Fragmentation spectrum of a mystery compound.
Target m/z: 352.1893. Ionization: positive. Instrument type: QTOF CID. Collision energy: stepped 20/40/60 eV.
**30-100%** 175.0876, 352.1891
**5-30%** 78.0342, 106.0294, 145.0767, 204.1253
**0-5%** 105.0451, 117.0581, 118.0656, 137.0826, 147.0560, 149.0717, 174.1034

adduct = [M+H]+
formula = C18H21N7O
smiles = n12ncnc1nc(CCC)cc2N1CCN(C(=O)c2ccccn2)CC1
